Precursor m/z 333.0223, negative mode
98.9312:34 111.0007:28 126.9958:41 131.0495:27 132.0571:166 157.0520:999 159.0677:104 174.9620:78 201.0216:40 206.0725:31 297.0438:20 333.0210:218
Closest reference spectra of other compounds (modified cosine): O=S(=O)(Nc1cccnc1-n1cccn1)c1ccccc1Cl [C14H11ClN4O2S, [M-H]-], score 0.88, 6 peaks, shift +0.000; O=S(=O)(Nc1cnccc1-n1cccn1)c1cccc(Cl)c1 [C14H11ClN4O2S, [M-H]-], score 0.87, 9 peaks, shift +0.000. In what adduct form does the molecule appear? [M-H]-. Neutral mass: 334.0291. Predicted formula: C14H11ClN4O2S. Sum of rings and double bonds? 11. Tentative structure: O=S(=O)(Nc1cnccc1-n1cccn1)c1ccccc1Cl. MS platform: Bruker timsTOF Pro 2. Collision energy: 40 eV. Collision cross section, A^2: 167.4.
